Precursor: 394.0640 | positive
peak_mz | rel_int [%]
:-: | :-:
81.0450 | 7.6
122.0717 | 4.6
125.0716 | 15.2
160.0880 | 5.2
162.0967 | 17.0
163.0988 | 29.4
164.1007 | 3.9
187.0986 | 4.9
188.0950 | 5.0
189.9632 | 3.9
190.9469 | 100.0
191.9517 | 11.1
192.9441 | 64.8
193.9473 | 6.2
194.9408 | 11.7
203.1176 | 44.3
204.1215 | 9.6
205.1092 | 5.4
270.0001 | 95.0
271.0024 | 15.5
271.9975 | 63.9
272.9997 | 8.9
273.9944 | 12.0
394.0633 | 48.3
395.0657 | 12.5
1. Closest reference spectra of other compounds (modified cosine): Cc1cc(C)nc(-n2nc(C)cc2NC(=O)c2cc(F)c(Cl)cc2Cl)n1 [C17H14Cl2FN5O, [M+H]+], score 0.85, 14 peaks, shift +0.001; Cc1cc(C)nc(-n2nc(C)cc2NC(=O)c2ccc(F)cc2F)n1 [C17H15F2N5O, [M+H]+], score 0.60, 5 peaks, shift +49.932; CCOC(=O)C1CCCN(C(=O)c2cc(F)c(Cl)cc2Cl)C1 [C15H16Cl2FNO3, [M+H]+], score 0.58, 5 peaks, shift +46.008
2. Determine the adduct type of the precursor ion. [M+H]+
3. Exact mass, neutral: 393.0559
4. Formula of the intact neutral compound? C17H14Cl2FN5O
5. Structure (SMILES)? Cc1cc(-n2nc(C)cc2NC(=O)c2cc(F)c(Cl)cc2Cl)nc(C)n1
6. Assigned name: 2,4-dichloro-N-[1-(2,6-dimethylpyrimidin-4-yl)-3-methyl-1H-pyrazol-5-yl]-5-fluorobenzamide
7. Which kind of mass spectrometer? Bruker timsTOF Pro 2
8. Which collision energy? 40 eV
9. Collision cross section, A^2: 192.1
